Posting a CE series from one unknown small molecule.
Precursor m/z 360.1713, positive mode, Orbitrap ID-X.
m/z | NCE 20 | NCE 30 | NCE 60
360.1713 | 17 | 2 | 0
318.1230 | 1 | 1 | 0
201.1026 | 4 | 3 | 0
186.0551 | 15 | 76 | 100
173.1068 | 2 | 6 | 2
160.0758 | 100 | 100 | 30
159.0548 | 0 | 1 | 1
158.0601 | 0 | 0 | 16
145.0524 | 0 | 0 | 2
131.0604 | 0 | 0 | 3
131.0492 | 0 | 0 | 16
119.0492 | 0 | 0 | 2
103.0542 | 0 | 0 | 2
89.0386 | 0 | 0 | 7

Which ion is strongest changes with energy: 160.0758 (C10H10NO+) at the low end, 186.0551 (C11H8NO2+) at the high end.
Question: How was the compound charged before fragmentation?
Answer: [M+H]+
Question: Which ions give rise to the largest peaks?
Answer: 186.0551 C11H8NO2+; 160.0758 C10H10NO+; 158.0601 C10H8NO+
Question: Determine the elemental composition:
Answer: C22H21N3O2
Question: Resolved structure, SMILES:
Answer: CC(C)n1ccc2c(NC(=O)c3cn(C)c(=O)c4ccccc34)cccc21
